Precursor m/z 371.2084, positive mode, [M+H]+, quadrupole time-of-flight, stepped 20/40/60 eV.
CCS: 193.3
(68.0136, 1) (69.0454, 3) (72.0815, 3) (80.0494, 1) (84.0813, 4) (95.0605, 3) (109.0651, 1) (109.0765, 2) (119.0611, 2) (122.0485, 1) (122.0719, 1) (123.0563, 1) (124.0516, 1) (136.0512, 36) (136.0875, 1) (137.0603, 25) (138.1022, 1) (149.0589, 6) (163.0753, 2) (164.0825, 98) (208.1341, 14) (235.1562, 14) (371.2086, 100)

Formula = C20H26N4O3
Smiles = COc1ccc2c(c1)OC(C)(C)CN(C(=O)Nc1cn(C)nc1C1CC1)C2
